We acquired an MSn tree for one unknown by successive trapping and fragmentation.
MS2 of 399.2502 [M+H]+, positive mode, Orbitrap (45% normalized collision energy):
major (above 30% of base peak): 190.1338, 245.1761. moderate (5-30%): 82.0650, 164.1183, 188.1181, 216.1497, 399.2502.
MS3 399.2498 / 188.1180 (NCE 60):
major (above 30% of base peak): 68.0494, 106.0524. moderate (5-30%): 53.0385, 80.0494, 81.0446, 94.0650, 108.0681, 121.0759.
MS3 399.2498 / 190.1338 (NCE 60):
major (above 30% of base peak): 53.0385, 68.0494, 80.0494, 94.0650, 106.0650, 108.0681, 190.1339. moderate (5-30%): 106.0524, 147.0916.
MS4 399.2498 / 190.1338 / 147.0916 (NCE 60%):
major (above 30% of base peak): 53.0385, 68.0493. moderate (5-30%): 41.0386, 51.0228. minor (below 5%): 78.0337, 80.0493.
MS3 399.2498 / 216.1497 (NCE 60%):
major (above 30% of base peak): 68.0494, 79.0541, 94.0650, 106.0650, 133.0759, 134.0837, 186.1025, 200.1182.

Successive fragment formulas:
C21H31N6O2+, minus C10H17N3O2 gives C11H14N3+
C21H31N6O2+, minus C10H15N3O2 gives C11H16N3+, minus C2H5N gives C9H11N2+
C21H31N6O2+, minus C8H13N3O2 gives C13H18N3+
Based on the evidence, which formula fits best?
C21H30N6O2
Resolved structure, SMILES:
Cc1nc(C2CC2)nc(N2CCN(Cc3nnc(C4CCOCC4)o3)CC2)c1C
Which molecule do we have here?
2-cyclopropyl-4,5-dimethyl-6-(4-{[5-(oxan-4-yl)-1,3,4-oxadiazol-2-yl]methyl}piperazin-1-yl)pyrimidine
